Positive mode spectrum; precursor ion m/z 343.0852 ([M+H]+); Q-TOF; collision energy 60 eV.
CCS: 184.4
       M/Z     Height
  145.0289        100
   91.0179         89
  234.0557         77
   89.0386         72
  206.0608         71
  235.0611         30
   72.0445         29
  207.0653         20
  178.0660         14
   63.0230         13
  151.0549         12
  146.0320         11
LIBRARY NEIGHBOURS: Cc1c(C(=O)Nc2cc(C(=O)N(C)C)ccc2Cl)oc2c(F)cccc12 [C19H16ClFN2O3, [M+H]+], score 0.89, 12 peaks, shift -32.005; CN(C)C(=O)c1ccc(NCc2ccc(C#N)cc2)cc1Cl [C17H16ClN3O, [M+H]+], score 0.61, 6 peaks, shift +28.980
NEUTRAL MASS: 342.0771
FORMULA: C18H15ClN2O3
SMILES: CN(C)C(=O)c1ccc(Cl)c(NC(=O)c2cc3ccccc3o2)c1
NAME: N-[2-chloro-5-(dimethylcarbamoyl)phenyl]-1-benzofuran-2-carboxamide
